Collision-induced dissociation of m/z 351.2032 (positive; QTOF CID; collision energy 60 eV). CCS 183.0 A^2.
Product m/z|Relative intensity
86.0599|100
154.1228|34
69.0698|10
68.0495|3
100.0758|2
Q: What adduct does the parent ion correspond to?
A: [M+H]+
Q: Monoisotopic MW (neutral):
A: 350.1954
Q: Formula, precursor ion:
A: C17H27N4O4+
Q: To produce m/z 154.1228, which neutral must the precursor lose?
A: C8H11N3O3
Q: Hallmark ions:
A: 100.0758 = methylene-morpholinium
Q: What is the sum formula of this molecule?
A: C17H26N4O4
Q: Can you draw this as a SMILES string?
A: Cc1noc(COC2CN(C(=O)C3COCCN3CC3CCC3)C2)n1
